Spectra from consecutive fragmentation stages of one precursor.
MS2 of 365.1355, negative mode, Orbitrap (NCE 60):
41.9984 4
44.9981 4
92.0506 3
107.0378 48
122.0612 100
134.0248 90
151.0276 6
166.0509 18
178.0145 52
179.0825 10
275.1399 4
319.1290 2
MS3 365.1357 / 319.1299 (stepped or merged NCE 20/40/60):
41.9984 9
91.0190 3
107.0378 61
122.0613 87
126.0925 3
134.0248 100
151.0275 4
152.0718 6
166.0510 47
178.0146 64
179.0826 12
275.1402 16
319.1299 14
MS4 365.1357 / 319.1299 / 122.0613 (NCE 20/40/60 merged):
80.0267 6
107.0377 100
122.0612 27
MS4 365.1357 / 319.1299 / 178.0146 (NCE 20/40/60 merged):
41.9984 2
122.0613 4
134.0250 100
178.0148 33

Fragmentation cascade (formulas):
C17H21N2O7-, minus CH2O2 gives C16H19N2O5-, minus C9H11NO4 gives C7H8NO-
C17H21N2O7-, minus CH2O2 gives C16H19N2O5-, minus C8H15NO gives C8H4NO4-
Q: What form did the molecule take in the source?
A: [M+HCOO]-
Q: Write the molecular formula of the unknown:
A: C16H20N2O5
Q: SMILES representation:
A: COc1cc(NC(=O)CN2CCCCCC2=O)ccc1C(=O)O
